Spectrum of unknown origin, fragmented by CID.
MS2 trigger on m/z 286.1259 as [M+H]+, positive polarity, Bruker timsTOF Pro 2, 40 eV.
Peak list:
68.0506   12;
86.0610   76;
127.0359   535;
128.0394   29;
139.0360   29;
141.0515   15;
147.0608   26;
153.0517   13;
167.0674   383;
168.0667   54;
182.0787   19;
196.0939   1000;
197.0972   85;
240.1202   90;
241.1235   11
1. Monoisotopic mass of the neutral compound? 285.1176
2. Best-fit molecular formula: C14H17F2NO3
3. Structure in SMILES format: C1CC(c2c(F)cccc2F)CN1CC(C)(O)C(=O)O
